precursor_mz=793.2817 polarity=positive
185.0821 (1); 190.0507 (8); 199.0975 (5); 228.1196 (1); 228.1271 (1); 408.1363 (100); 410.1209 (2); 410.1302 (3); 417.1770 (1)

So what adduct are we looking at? [2M+Na]+
Elemental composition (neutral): C20H23N3O3S
What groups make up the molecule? amide, nitrile, sulfonamide, benzene ring
Give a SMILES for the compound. Cc1cc(C)c(NC(=O)CN(C)S(=O)(=O)Cc2ccc(C#N)cc2)c(C)c1
MS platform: Bruker timsTOF Pro 2
Which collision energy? 60 eV
Collision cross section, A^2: 278.5
